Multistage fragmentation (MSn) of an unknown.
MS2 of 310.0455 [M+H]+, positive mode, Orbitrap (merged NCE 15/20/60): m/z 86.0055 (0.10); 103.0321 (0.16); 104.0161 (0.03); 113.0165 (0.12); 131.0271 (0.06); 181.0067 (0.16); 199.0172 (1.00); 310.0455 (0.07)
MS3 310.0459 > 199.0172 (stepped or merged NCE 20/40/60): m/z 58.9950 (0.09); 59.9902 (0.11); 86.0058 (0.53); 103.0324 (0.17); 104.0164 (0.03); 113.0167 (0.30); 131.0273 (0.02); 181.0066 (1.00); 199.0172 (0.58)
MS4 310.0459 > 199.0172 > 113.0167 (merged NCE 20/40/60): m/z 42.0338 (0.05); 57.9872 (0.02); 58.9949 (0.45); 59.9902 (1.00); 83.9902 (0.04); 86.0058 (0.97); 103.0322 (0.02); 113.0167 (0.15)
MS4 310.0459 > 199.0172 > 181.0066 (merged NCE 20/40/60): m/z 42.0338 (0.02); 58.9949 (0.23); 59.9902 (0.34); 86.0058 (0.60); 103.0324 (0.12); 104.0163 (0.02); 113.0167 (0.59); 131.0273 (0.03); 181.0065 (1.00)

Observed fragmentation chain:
C13H10F2N3O2S+ -(C3H8FOS)-> C10H2FN3O+
FORMULA	C13H9F2N3O2S
SMILES	O=C(Nc1c(F)cccc1F)c1cnc2n(c1=O)CCS2
